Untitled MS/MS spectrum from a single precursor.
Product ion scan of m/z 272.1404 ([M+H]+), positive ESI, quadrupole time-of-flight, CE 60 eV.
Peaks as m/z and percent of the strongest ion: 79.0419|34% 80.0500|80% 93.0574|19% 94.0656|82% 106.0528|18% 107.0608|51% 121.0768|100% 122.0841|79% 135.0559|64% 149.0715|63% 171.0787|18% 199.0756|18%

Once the [M+H]+ adduct is accounted for, M = 272.1404 - 1.0073 = 271.1331 Da.
Elemental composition C15H17N3O2 (+3.9 ppm, RDBE 9), picked from 19 formulas within 10 ppm.
Fragment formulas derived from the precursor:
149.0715 C8H9N2O+, loss of C7H9NO
135.0559 C7H7N2O+, loss of C8H11NO
122.0841 C7H10N2+, loss of C8H8NO2
121.0768 C7H9N2+, loss of C8H9NO2
107.0608 C6H7N2+, loss of C9H11NO2
94.0656 C6H8N+, loss of C9H10N2O2
80.0500 C5H6N+, loss of C10H12N2O2
Candidate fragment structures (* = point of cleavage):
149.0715 *C(=O)c1ccc(N(C)C)nc1
122.0841 *c1ccc(N(C)C)nc1
121.0768 *c1ccc(N(C)C)nc1
94.0656 *Nc1cccc(*)c1
The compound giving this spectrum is 6-(dimethylamino)-N-(3-methoxyphenyl)pyridine-3-carboxamide, C15H17N3O2, SMILES COc1cccc(NC(=O)c2ccc(N(C)C)nc2)c1.
